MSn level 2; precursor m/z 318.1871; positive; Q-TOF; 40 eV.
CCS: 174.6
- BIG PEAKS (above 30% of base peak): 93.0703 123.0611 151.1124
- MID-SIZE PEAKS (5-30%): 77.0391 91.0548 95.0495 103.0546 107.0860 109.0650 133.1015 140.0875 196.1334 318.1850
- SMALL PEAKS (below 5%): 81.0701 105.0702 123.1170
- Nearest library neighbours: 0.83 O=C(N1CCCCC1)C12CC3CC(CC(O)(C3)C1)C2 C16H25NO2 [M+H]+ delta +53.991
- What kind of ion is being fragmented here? [M+H]+
- Give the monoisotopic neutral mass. 317.1791
- Possible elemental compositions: C14H27F4NS (-0.7 ppm), C19H24FNO2 (+2.3 ppm), C9H22F3N7O2 (+3.5 ppm), C14H27N3O3S (+7.9 ppm), C14H22F3N5 (-9.2 ppm); 19 CHNOPSFCl formulas within 10 ppm
- Molecular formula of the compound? C19H24FNO2
- Which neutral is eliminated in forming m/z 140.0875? C11H14O2
- Diagnostic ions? 91.0548 = benzyl/tropylium, 77.0391 = phenyl
- Does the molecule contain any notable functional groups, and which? amide, alcohol, benzene ring, aryl fluoride
- Annotation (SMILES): O=C(NCCc1cccc(F)c1)C12CC3CC(CC(O)(C3)C1)C2
- What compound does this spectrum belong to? N-[2-(3-fluorophenyl)ethyl]-3-hydroxyadamantane-1-carboxamide
